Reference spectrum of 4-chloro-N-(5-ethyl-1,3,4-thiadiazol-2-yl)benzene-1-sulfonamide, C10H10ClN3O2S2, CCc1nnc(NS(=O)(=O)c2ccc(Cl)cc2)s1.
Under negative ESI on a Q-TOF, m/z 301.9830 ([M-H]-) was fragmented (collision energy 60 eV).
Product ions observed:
214.969 (100.0)
151.007 (90.7)
111.002 (84.1) <C4H3N2S->
115.030 (79.1)
103.968 (43.5)
126.996 (35.7)
174.963 (9.6) <C6H4ClO2S->
174.966 (8.8)
215.966 (6.1)
65.014 (4.1)
Collision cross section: 164.0
